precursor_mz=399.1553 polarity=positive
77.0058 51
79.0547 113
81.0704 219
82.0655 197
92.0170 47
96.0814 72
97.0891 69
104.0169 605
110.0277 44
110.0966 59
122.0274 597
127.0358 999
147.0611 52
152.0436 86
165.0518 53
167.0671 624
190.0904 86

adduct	[M+H]+
formula	C19H24F2N2O3S
fragments	167.0671 C10H9F2+; 127.0358 C7H5F2+; 104.0169 C3H6NOS+
smiles	c1(F)cc(F)c2c(c1)C(NC(=O)N1CCC3(CCC3)S(=O)(=O)CC1)CCC2
instrument	Bruker timsTOF Pro 2
collision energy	60 eV
ccs	187.7
